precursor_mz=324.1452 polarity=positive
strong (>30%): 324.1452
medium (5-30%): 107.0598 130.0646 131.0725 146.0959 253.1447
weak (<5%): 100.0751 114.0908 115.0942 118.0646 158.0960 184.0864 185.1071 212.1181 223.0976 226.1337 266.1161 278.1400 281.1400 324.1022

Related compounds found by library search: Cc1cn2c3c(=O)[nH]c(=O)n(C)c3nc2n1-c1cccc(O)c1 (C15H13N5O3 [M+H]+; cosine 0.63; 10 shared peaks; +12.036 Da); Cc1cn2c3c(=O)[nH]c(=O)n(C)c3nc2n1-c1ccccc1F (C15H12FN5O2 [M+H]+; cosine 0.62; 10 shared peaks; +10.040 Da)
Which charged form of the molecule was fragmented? [M+H]+
Possible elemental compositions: C17H17N5O2 (-0.9 ppm), C12H17F4N5O (+3.1 ppm), C11H23Cl2N7 (-3.9 ppm); 17 CHNOPSFCl formulas within 5 ppm
Suggest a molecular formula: C17H17N5O2
Elucidated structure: CCc1ccccc1-n1c(C)cn2c3c(=O)[nH]c(=O)n(C)c3nc12
Which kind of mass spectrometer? Orbitrap ID-X
Collision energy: NCE 20/60 merged
